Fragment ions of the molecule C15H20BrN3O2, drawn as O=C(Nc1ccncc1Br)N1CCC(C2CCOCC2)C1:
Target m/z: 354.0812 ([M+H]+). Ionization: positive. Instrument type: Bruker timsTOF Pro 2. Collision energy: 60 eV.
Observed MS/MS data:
dominant [30-100%] at m/z 198.9510.
intermediate [5-30%] at m/z 173.9557 120.0324 119.0251 95.0868 93.0703 91.0548 79.0546.
